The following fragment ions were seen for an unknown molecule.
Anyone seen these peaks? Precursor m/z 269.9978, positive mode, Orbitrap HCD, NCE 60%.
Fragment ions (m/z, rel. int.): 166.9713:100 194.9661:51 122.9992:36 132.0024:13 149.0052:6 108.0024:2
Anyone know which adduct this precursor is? [M+H]+. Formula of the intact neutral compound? C11H8ClNO3S. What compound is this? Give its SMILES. O=C(O)CNC(=O)c1sc2ccccc2c1Cl. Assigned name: [(3-Chloro-benzo[b]thiophene-2-carbonyl)-amino]-acetic acid.
